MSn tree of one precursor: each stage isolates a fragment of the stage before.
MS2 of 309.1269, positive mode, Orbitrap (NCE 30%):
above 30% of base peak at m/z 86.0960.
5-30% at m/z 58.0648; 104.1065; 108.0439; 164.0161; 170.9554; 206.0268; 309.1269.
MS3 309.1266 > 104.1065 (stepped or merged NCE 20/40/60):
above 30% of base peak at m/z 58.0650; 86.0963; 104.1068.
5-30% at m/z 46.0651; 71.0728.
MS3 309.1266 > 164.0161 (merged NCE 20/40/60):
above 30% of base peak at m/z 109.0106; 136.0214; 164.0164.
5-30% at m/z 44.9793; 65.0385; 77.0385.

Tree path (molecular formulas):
C15H21N2O3S+ -(C7H15NO2)-> C8H6NOS+
1. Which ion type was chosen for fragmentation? [M+H]+
2. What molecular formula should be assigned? C15H20N2O3S
3. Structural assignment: CCOC(=O)c1ccc(NC(=S)N2CCC(O)CC2)cc1
